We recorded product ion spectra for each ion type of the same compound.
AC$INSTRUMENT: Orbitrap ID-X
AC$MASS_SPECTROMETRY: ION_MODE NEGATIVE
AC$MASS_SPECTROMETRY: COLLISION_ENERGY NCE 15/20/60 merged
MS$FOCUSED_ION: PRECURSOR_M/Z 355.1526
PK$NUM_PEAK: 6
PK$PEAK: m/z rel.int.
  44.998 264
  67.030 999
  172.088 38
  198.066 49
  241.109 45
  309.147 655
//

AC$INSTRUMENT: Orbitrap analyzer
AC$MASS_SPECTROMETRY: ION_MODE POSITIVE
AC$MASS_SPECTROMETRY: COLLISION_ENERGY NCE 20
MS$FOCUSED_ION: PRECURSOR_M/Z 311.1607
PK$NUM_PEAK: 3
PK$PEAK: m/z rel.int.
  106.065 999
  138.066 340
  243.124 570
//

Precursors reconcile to 310.1544 from 355.1526 as [M+HCOO]-; 310.1534 from 311.1607 as [M+H]+.
Question: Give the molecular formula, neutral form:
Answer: C16H18N6O
Question: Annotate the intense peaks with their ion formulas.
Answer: from the [M+HCOO]- precursor, 309.147 C16H17N6O-, 241.109 C13H13N4O-, 198.066 C11H8N3O-, 172.088 C10H10N3-, 67.030 C3H3N2-
Question: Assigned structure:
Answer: Cc1cc(NC(=O)Nc2ccc(Cn3ccnc3)cc2)nn1C
